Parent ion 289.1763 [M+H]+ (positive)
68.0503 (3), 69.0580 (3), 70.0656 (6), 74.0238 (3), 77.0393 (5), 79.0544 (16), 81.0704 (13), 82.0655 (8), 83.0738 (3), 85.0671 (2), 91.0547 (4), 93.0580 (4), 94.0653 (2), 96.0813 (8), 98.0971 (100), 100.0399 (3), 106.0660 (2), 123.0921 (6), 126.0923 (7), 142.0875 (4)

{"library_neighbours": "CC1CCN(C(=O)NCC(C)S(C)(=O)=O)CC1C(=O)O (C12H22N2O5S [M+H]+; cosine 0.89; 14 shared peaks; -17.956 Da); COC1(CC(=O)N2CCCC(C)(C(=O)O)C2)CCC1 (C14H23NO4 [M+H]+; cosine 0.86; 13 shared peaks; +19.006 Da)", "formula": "C13H24N2O5", "fragments": "126.0923 C7H12NO+; 123.0921 C7H11N2+; 98.0971 C6H12N+; 96.0813 C6H10N+; 82.0655 C5H8N+; 81.0704 C6H9+; 79.0544 C6H7+; 70.0656 C4H8N+", "rdbe": "3", "smiles": "COCC(COC)NC(=O)N1CCC(C)C(C(=O)O)C1", "instrument": "Bruker timsTOF Pro 2", "collision_energy": "60 eV", "ccs": "162.0"}
